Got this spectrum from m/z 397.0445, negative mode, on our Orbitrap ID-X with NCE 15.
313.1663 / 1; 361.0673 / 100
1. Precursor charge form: [M+Cl]-
2. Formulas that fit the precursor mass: C17H13ClF2N4O (+1.4 ppm), C10H20Cl2N4O6 (-2.5 ppm), C13H20ClN4O2PS (+4.9 ppm); 71 CHNOPSFCl formulas within 5 ppm
3. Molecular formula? C17H13ClF2N4O
4. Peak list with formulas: 361.0673 C17H12ClF2N4O-
5. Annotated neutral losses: ClH (hydrogen chloride) to 361.0673
6. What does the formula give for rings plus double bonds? 12
7. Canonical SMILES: c1c(F)cc(C(=O)NCCc2nc(-c3ccc(Cl)cc3)n[nH]2)cc1F
